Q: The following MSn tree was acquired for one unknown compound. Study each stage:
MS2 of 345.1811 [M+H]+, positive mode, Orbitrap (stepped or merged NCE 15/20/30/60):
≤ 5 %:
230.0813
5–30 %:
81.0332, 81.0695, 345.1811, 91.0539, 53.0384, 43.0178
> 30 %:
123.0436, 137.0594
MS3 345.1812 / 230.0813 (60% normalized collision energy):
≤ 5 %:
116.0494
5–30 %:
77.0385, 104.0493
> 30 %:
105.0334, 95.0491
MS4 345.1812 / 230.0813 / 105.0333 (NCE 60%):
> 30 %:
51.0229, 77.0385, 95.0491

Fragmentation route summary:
C19H25N2O4+, minus C6H13NO gives C13H12NO3+, minus C6H7NO2 gives C7H5O+
1. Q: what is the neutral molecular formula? C19H24N2O4
2. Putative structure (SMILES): CCCc1occc1C(=O)N1CCN(C(=O)c2cc(C)oc2C)CC1
